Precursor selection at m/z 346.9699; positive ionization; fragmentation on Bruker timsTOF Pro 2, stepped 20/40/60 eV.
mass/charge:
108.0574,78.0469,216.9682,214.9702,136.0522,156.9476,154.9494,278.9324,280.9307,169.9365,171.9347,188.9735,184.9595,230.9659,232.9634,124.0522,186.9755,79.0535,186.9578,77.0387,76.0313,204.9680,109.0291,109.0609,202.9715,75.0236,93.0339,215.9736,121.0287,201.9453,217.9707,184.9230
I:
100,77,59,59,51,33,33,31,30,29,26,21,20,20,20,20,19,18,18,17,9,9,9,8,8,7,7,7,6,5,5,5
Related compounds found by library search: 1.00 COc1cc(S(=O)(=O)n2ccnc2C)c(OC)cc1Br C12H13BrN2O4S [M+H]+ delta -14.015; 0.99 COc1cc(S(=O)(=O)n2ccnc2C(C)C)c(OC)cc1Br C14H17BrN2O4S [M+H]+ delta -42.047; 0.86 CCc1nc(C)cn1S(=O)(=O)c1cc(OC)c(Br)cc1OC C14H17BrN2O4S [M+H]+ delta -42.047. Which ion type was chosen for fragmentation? [M+H]+. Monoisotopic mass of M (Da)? 345.9623. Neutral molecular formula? C11H11BrN2O4S. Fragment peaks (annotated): 278.9324 C8H8BrO4S+, 214.9702 C8H8BrO2+, 154.9494 C6H4Br+, 136.0522 C8H8O2+, 108.0574 C7H8O+. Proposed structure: COc1cc(S(=O)(=O)n2cccn2)c(OC)cc1Br. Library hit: 1-(4-bromo-2,5-dimethoxybenzenesulfonyl)-1H-pyrazole.
